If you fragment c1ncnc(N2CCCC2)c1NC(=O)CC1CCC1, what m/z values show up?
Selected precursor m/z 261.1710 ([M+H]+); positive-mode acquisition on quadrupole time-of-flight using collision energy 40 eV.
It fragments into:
ABUNDANT, > 30 %:
191.0935 165.1141 233.1406
LESS ABUNDANT, 5–30 %:
261.1716 149.0464 123.0669 136.0743 162.0666 137.0734
LOW ABUNDANCE, ≤ 5 %:
135.0670 109.0634 190.0981 137.0464
